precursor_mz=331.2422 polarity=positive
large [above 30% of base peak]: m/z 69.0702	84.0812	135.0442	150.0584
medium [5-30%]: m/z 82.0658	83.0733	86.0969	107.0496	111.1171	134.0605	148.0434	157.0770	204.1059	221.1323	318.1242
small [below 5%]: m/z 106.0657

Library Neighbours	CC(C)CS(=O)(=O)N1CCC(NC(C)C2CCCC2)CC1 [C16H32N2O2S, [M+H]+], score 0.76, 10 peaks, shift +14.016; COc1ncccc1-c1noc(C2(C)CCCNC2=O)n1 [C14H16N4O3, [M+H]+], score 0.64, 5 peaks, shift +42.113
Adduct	[M+H]+
Neutral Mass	330.2341
Formula	C17H34N2O2S
Fragments	204.1059 C9H18NO2S+; 150.0584 C5H12NO2S+; 86.0969 C5H12N+; 84.0812 C5H10N+; 69.0702 C5H9+
Rdbe	2
Smiles	CC(C)CS(=O)(=O)N1CCC(NC(C)C2CCCCC2)CC1
Name	N-(1-cyclohexylethyl)-1-(2-methylpropanesulfonyl)piperidin-4-amine
Instrument	Bruker timsTOF Pro 2
Collision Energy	40 eV
Ccs	181.1
